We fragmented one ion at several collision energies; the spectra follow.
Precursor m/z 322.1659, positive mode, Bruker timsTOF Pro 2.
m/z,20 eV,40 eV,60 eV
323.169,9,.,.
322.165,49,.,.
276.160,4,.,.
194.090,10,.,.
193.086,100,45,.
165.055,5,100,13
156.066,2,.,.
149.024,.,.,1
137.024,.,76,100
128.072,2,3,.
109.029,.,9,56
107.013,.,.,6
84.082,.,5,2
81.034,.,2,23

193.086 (C11H13O3+) is most intense at low collision energy but is overtaken by 137.024 (C7H5O3+) at high collision energy.
Adduct	[M+H]+
Fragments	193.086 C11H13O3+, 165.055 C9H9O3+, 137.024 C7H5O3+, 109.029 C6H5O2+, 81.034 C5H5O+
Formula	C17H23NO5
Name	1-(3,4-diethoxybenzoyl)-3-methylpyrrolidine-3-carboxylic acid
Smiles	CCOc1ccc(C(=O)N2CCC(C)(C(=O)O)C2)cc1OCC
